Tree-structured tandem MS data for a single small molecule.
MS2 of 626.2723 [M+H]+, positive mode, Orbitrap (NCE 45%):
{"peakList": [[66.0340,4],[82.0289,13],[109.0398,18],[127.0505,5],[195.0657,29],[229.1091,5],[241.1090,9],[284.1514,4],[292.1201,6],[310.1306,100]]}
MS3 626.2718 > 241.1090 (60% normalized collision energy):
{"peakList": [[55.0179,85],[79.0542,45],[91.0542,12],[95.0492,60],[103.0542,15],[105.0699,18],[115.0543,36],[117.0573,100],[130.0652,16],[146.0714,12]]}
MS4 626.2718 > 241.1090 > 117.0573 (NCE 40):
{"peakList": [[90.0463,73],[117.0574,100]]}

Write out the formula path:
C33H36N7O6+ -(C20H23N3O5)-> C13H13N4O+ -(C5H6N3O)-> C8H7N+
Predicted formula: C33H35N7O6. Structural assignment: C=CC(=O)Nc1cc(Nc2ncc(C(=O)Nc3cc(NC(=O)c4cc(OC)c(OC)c(OC)c4)ccc3C)c(NC)n2)ccc1C. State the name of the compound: CHMFL-BMX-078.
